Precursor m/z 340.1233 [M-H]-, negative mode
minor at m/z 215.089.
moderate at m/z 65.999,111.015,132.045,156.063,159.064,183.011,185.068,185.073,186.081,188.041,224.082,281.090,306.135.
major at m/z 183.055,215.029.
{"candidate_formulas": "C17H19N5OS (-1.3 ppm), C14H17F2N5O3 (+1.8 ppm), C12H14F3N9 (-5.4 ppm), C9H17F6N5O2 (+5.7 ppm), C20H23NS2 (+9.9 ppm); 53 CHNOPSFCl formulas within 10 ppm", "formula": "C17H19N5OS", "name": "2-{[(5-ethyl-4-methyl-4H-1,2,4-triazol-3-yl)methyl]sulfanyl}-5-methyl-6-phenyl-1,4-dihydropyrimidin-4-one", "smiles": "CCc1nnc(CSc2nc(=O)c(C)c(-c3ccccc3)[nH]2)n1C", "instrument": "Bruker timsTOF Pro 2", "collision_energy": "60 eV", "ccs": "189.4"}
